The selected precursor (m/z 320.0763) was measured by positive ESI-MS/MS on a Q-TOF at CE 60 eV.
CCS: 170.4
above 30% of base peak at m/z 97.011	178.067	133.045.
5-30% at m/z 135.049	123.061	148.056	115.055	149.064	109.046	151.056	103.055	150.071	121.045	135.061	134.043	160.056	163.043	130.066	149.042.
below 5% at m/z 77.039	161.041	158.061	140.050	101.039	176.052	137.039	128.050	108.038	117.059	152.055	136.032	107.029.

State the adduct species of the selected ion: [M+H]+. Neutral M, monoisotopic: 319.0678. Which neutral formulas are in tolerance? C16H14FNO3S (+3.7 ppm), C17H7F2N5 (+6.5 ppm), C8H13ClF3N5O3 (+9.8 ppm); 66 CHNOPSFCl formulas within 10 ppm. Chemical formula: C16H14FNO3S. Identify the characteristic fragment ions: 109.046 = fluorobenzyl. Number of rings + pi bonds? 10. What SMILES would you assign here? O=C(O)c1ccc(F)c2c1CN(C(=O)Cc1ccsc1)CC2.
